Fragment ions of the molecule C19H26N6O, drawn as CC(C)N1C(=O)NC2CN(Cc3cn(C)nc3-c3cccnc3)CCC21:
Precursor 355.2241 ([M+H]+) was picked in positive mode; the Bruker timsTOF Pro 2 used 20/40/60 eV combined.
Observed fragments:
small peaks (≤ 5 %): m/z 196.145 [C10H18N3O+] / 155.061 [C10H7N2+] / 142.054 [C9H6N2+] / 118.064 [C8H8N+] / 117.056 / 116.050 / 104.050 [C7H6N+]
mid-size peaks (5–30 %): m/z 157.064 / 145.076 / 143.061 [C9H7N2+] / 131.061 [C8H7N2+] / 105.045 [C6H5N2+]
big peaks (> 30 %): m/z 355.225 [C19H27N6O+] / 172.087 [C10H10N3+]
Collision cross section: 179.7
